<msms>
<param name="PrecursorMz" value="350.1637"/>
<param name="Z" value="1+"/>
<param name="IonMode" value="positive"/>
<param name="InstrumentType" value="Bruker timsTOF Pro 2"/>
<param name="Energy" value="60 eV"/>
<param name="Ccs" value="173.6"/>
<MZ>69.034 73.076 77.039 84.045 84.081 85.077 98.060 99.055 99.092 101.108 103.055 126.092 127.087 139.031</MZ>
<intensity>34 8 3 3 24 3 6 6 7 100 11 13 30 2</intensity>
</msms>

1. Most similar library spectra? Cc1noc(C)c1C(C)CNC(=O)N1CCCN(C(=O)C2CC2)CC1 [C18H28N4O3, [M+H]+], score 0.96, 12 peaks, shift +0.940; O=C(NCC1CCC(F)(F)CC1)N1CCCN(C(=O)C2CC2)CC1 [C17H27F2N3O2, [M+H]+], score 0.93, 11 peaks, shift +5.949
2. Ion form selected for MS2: [M+H]+
3. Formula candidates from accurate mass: C18H24ClN3O2 (+2.1 ppm), C15H25ClF5N (-9.0 ppm), C12H23N5O7 (-9.5 ppm), C9H25F2N7OS2 (+9.8 ppm); 54 CHNOPSFCl formulas within 10 ppm
4. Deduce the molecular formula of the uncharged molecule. C18H24ClN3O2
5. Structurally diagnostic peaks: 77.039 = phenyl
6. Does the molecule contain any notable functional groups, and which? amide, urea, benzene ring, aryl chloride
7. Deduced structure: O=C(NCCc1ccccc1Cl)N1CCCN(C(=O)C2CC2)CC1
8. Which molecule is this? N-[2-(2-chlorophenyl)ethyl]-4-cyclopropanecarbonyl-1,4-diazepane-1-carboxamide
